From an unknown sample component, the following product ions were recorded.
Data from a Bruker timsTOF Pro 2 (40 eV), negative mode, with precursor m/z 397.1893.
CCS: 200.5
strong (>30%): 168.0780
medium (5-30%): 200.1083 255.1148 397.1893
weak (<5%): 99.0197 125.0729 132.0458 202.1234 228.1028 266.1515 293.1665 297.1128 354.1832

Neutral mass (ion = [M-H]-): 397.1893 + 1.0073 = 398.1966 Da.
86 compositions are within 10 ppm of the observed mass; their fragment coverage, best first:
C14H26N10O2S +1.2 ppm, 100%
C21H26N4O4 +2.9 ppm, 100%
C18H27FN4O5 +0.1 ppm, 99%
C19H23FN8O -3.3 ppm, 99%
Rather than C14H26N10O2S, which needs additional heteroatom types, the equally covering C21H26N4O4 is selected (+2.9 ppm, RDBE 11).
Explained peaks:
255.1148 C15H15N2O2-, loss of C6H10N2O2
200.1083 C13H14NO-, loss of C8H11N3O3
168.0780 C7H10N3O2-, loss of C14H15NO2
Verdict: CC(C)CC(C(=O)N1CCCC2(C1)NC(=O)NC2=O)N1Cc2ccccc2C1=O (formula C21H26N4O4).
